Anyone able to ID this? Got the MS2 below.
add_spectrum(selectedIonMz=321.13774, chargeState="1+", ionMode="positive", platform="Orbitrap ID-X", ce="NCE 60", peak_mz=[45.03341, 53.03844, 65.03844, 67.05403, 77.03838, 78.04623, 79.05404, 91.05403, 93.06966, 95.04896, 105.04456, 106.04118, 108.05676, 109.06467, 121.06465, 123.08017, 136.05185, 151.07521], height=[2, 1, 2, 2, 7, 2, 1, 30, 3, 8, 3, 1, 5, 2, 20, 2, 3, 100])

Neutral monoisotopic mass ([M+H]+): 321.13774 - 1.0073 = 320.1305 Da
23 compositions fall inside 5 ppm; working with C15H20N4O2S (-0.7 ppm; RDBE 8).
Diagnostic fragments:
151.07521 C9H11O2+, loss of C6H10N4S
121.06465 C8H9O+, loss of C7H12N4OS
108.05676 C7H8O+, loss of C8H13N4OS
95.04896 C6H7O+, loss of C9H14N4OS
93.06966 C7H9+, loss of C8H12N4O2S
91.05403 C7H7+, loss of C8H14N4O2S; benzyl/tropylium
77.03838 C6H5+, loss of C9H16N4O2S; phenyl
Note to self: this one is COc1cc(CN2CCN(c3cnsn3)CC2)cc(OC)c1, C15H20N4O2S.
